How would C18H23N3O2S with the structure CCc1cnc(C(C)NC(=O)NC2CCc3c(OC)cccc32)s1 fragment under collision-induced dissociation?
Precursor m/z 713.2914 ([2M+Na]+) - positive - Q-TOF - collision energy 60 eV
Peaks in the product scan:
179.061	13
205.041	24
368.140	100
